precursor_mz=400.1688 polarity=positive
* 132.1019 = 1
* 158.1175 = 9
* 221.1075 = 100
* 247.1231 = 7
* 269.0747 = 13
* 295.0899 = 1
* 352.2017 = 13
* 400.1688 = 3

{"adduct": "[M+H]+", "neutral_mass": "399.1617", "formula": "C21H25N3O3S", "rdbe": "11", "groups": "alcohol, tertiary amine, benzene ring, piperazine", "smiles": "[O-][S+]1c2ccccc2N=C(N2CCN(CCOCCO)CC2)c2ccccc21", "name": "Quetiapine Sulfoxide", "instrument": "Orbitrap ID-X", "collision_energy": "30% (normalized)"}
